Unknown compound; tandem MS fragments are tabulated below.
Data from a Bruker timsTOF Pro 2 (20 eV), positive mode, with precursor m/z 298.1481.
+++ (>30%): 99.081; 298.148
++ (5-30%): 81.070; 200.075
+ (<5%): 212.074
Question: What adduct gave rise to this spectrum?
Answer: [M+H]+
Question: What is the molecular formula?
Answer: C15H23NO3S
Question: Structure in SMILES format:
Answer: CCS(=O)(=O)c1ccc(N(C)CC2CCOCC2)cc1
